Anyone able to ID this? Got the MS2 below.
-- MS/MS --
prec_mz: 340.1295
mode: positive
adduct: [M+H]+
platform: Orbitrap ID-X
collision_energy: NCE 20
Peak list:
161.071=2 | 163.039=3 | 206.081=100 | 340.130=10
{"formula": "C18H17N3O4", "smiles": "COC(=O)c1ccc(C(=O)NCCn2cc(-c3ccco3)cn2)cc1"}
